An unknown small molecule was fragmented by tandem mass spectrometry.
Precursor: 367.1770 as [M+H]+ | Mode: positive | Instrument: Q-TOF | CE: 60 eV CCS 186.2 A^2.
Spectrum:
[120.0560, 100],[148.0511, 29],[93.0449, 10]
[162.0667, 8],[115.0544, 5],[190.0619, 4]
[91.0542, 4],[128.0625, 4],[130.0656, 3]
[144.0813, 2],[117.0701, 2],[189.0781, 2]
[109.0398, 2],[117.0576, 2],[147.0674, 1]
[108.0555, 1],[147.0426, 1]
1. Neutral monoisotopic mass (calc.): 366.1692
2. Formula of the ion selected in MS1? C20H23N4O3+
3. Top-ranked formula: C20H22N4O3
4. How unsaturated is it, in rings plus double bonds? 12
5. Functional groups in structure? amide, benzene ring, morpholine, pyrazole
6. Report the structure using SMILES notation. Cc1oc(-c2cnn(C)c2)nc1C(=O)N1CCOC(C)(c2ccccc2)C1
